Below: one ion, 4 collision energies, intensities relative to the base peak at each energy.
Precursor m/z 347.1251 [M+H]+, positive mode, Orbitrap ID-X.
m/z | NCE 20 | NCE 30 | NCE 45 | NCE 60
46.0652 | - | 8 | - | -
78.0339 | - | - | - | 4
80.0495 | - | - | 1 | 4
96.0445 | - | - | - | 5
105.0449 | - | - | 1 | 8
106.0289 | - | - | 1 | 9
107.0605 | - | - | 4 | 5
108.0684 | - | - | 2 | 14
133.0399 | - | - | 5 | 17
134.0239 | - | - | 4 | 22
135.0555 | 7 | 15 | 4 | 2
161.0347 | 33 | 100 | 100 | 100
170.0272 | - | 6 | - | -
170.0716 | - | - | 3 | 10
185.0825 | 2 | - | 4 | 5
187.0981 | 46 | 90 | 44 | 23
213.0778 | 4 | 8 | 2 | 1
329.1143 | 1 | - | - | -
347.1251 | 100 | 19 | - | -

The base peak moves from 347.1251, C18H15N6O2+, at the lowest energy to 161.0347, C8H5N2O2+, at the highest.
Which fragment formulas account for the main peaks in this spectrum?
187.0981 C10H11N4+; 161.0347 C8H5N2O2+; 135.0555 C7H7N2O+; 133.0399 C7H5N2O+; 108.0684 C6H8N2+
Candidate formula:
C18H14N6O2
Give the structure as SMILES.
O=C(Nc1ccc(Nc2ncccn2)cc1)c1cn[nH]c1-c1ccco1
